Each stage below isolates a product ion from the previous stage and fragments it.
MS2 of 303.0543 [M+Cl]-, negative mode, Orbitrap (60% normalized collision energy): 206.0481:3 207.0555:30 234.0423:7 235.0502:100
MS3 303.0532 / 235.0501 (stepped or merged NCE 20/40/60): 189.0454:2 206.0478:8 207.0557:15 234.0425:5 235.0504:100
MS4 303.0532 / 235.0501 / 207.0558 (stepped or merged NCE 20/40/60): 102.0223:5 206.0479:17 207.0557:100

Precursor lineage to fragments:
C15H12ClN2O3-, minus CH5ClO gives C14H7N2O2-, minus CO gives C13H7N2O-
MolecularFormula: C15H12N2O3. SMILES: COC(=O)c1[nH]c(=O)c2ccccc2c1-c1ccc[nH]1.
